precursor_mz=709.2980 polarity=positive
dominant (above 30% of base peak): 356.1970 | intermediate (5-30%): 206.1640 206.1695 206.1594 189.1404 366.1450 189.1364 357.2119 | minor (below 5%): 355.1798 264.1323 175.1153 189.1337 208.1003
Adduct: [2M+Na]+
Formula: C18H21N3O4
Rdbe: 10
Smiles: CCOc1ccc(C2CCCN2C(=O)Cn2ccc(=O)[nH]c2=O)cc1
Instrument: Bruker timsTOF Pro 2
Collision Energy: 60 eV
Ccs: 257.9
